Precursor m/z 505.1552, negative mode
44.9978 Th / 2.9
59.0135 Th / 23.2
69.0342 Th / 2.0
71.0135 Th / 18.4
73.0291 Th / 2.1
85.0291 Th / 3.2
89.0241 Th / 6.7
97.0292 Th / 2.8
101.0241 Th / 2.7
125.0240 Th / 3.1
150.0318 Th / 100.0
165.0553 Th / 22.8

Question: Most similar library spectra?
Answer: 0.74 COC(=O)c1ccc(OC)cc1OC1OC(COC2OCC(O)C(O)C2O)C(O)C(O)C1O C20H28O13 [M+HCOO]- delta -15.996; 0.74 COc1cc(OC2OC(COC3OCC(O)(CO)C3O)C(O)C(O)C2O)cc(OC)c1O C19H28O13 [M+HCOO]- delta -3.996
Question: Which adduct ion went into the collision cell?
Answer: [M+HCOO]-
Question: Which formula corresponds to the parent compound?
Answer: C20H28O12
Question: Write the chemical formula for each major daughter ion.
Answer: 165.0553 C9H9O3-; 150.0318 C8H6O3-; 59.0135 C2H3O2-
Question: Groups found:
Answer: ketone; alcohol; methoxy; glycoside; benzene ring
Question: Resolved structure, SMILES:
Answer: COc1cc(C(C)=O)ccc1OC1OC(COC2OCC(O)C(O)C2O)C(O)C(O)C1O
Question: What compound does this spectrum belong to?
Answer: Neolloydosin
Question: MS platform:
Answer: Orbitrap ID-X
Question: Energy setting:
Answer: NCE 60%
